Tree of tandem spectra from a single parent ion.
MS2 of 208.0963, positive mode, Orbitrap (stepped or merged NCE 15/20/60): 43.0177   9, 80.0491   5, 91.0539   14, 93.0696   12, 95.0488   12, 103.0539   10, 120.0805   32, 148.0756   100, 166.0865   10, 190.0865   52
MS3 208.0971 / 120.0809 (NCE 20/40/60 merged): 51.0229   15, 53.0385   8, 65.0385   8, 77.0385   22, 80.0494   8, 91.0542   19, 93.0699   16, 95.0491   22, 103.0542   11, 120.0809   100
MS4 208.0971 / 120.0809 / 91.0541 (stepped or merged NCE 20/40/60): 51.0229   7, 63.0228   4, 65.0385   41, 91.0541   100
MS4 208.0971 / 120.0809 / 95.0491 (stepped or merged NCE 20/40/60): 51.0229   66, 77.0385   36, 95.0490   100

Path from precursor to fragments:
C11H14NO3+, minus C3H4O3 gives C8H10N+, minus CH3N gives C7H7+
Adduct: [M+H]+
Formula: C11H13NO3
Smiles: CC(=O)Nc1c(C)cc(C)cc1C(=O)O
Name: 2-acetamido-3,5-dimethylbenzoic acid
